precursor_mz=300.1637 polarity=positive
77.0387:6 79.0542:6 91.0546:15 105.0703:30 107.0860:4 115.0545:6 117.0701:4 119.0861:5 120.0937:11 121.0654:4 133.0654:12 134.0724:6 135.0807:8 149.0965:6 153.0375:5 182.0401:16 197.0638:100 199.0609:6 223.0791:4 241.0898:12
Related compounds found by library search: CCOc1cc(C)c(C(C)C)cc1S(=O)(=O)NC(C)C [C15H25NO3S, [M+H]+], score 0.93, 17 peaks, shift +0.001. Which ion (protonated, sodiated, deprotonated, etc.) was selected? [M+H]+. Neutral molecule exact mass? 299.1555. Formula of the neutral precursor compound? C15H25NO3S. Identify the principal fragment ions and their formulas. 197.0638 C10H13O2S+; 182.0401 C9H10O2S+; 105.0703 C8H9+. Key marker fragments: 91.0546 = benzyl/tropylium, 77.0387 = phenyl. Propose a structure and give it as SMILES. N(CCC)S(=O)(=O)c1cc(C(C)C)c(C)cc1OCC. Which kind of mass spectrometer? Bruker timsTOF Pro 2. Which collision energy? stepped 20/40/60 eV. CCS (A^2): 172.4.
